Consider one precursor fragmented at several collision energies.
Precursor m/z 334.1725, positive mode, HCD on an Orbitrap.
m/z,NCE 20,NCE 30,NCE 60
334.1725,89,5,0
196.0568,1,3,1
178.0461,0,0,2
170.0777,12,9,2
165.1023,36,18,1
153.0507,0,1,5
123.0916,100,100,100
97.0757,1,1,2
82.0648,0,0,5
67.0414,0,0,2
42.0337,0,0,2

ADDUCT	[M+H]+
FRAGMENTS	170.0777 C9H10F2N+; 165.1023 C9H13N2O+; 123.0916 C7H11N2+
FORMULA	C18H21F2N3O
SMILES	Cc1n[nH]c(C)c1C(C)CC(=O)N1CCc2c(F)ccc(F)c2C1
